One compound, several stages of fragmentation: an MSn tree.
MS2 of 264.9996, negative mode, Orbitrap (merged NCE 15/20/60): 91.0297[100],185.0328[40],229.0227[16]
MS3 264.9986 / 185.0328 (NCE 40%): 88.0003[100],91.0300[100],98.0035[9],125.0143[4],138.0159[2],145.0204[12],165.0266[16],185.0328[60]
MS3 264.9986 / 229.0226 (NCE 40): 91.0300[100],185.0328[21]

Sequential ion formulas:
C9H5ClF3N2O2-, minus CHClO2 gives C8H4F3N2-
C9H5ClF3N2O2-, minus ClH gives C9H4F3N2O2-
{"adduct": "[M+Cl]-", "formula": "C9H5F3N2O2", "smiles": "O=C(O)c1cccn2cc(C(F)(F)F)nc12"}
